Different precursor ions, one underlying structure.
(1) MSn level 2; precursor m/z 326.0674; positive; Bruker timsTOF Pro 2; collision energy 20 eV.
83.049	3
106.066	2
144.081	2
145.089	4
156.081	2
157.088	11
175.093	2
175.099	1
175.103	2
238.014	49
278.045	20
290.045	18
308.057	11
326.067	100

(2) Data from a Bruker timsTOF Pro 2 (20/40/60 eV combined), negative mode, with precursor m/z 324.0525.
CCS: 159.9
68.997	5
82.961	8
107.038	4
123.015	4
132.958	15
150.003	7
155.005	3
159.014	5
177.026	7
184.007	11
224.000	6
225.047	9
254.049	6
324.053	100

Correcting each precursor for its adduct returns 325.0601 from 326.0674 as [M+H]+, 325.0598 from 324.0525 as [M-H]-.
- What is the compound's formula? C12H14F3NO4S
- Assign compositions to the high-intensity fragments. from the [M+H]+ precursor, 308.057 C12H13F3NO3S+; 290.045 C12H11F3NO2S+; 278.045 C11H11F3NO2S+; 238.014 C8H7F3NO2S+; 157.088 C11H11N+
- Predicted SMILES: O=S(=O)(c1ccccc1NCC1(CO)COC1)C(F)(F)F
- Proper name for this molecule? (3-{[(2-trifluoromethanesulfonylphenyl)amino]methyl}oxetan-3-yl)methanol
